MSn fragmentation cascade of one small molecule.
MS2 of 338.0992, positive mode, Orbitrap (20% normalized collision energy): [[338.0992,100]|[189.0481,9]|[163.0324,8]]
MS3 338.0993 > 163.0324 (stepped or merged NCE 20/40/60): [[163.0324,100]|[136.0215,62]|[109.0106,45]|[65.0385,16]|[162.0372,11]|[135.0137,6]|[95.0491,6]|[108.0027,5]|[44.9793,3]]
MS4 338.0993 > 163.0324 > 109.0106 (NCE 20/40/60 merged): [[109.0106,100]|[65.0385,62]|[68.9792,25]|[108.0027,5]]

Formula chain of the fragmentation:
C15H20N3O2S2+ -(C7H13NO2S)-> C8H7N2S+ -(C2H2N2)-> C6H5S+
- Which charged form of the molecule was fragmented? [M+H]+
- Give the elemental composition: C15H19N3O2S2
- Annotation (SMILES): CN(CC1CN(c2nc3ccccc3s2)C1)S(=O)(=O)C1CC1
